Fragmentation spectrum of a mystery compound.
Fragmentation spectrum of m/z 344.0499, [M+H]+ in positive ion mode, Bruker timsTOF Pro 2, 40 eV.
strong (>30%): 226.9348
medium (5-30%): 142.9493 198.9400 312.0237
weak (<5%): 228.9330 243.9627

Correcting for [M+H]+, the parent compound comes out at 344.0499 - 1.0073 = 343.0426 Da.
Elemental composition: C14H18BrNO4, +2.1 ppm, RDBE 6.
Assigned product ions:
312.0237 C13H15BrNO3+, loss of methanol (CH4O)
243.9627 C8H7BrNO3+, loss of C6H12O
226.9348 C8H4BrO3+, loss of C6H15NO
198.9400 C7H4BrO2+, loss of C7H15NO2
Thus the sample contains 3-bromo-5-[(1-methoxy-3-methylbutan-2-yl)carbamoyl]benzoic acid (C14H18BrNO4), drawn as COCC(NC(=O)c1cc(Br)cc(C(=O)O)c1)C(C)C.
